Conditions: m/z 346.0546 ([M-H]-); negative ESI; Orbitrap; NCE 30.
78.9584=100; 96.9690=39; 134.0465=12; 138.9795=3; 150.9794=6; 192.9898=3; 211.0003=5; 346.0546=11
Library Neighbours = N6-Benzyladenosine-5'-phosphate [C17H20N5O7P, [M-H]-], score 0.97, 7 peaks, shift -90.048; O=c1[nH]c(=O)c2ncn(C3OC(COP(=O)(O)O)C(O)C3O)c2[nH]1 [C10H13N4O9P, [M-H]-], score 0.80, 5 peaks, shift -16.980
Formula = C10H14N5O7P
Fragments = 96.9690 H2O4P-, 78.9584 O3P-
Smiles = Nc1ncnc2c1ncn2C1OC(COP(=O)(O)O)C(O)C1O
Name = 5'-adenylic acid
